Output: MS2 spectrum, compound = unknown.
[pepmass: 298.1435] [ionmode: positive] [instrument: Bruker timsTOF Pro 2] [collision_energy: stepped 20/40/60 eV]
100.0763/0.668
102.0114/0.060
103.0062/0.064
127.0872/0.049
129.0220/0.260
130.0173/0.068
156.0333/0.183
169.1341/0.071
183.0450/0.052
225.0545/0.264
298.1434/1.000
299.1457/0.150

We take [M+H]+, so the intact neutral weighs 298.1435 - 1.0073 = 297.1362 Da.
Taking C13H20ClN5O from the 28 candidates at 10 ppm (+2.0 ppm error, RDBE 6).
Top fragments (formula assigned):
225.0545 C9H10ClN4O+, loss of C4H11N
169.1341 C9H17N2O+, loss of C4H4ClN3
156.0333 C6H7ClN3+, loss of C7H14N2O
130.0173 C4H5ClN3+, loss of C9H16N2O
100.0763 C5H10NO+, loss of C8H11ClN4
All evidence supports C13H20ClN5O with the connectivity n1cncc(Cl)c1N1CCN(C(=O)N(C)C(C)C)CC1.
